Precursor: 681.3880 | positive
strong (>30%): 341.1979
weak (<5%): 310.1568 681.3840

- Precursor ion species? [2M+H]+
- What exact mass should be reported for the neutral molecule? 340.1899
- Identify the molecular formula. C19H24N4O2
- Assign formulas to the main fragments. 341.1979 C19H25N4O2+
- Degrees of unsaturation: 10
- Substructures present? amide; benzene ring; pyrazole
- Candidate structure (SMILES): CNC(=O)c1cccc(NC(=O)c2cnn(C3CCCCC3)c2)c1C
- Which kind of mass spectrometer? Bruker timsTOF Pro 2
- Energy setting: 20 eV
- Collision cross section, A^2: 273.2
